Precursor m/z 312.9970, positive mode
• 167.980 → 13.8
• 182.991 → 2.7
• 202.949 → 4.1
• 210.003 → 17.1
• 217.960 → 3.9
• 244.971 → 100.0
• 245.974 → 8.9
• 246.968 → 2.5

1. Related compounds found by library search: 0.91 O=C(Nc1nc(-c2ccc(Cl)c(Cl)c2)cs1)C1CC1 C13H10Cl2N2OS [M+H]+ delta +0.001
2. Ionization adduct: [M+H]+
3. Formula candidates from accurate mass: C13H10Cl2N2OS (+2.0 ppm), C8H2ClFN8O3 (-8.1 ppm), C13H9FO4S2 (-9.3 ppm); 87 CHNOPSFCl formulas within 10 ppm
4. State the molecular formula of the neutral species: C13H10Cl2N2OS
5. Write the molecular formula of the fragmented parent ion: C13H11Cl2N2OS+
6. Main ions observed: 244.971 C9H7Cl2N2S+
7. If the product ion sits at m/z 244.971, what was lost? C4H4O
8. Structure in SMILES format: O=C(Nc1nc(-c2cc(Cl)ccc2Cl)cs1)C1CC1
9. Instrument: Bruker timsTOF Pro 2
10. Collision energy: 40 eV
11. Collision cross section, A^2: 167.9
